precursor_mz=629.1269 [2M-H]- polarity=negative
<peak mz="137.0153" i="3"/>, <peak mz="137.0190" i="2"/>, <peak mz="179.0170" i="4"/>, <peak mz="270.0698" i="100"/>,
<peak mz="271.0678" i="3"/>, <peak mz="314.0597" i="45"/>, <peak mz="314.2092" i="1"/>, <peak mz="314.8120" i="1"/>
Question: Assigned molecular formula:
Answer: C15H13N3O3S
Question: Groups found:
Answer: carboxylic acid, amide, benzene ring, imidazole, thiazole
Question: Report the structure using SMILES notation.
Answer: C(NC(=O)Cc1cn2ccsc2n1)(C(=O)O)c1ccccc1
Question: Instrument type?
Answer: Bruker timsTOF Pro 2
Question: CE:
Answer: 20/40/60 eV combined
Question: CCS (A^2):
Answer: 236.9
